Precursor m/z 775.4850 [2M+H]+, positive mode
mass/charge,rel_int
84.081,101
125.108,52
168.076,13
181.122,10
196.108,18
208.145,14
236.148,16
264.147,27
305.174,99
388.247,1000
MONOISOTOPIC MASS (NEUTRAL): 387.2383. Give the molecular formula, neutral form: C19H29N7O2. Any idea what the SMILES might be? Cc1c(C(=O)NC(C)c2nc(C3CCCCC3)no2)nnn1C1CCNCC1. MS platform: Bruker timsTOF Pro 2. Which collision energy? 40 eV. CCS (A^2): 287.5.
